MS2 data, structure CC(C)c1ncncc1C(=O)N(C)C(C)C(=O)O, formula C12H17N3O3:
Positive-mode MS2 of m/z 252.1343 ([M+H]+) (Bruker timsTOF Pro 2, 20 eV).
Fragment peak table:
S [above 30% of base peak]: 149.072,252.135. M [5-30%]: 104.071,151.087. W [below 5%]: 121.077,167.083,224.140.
Collision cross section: 158.8
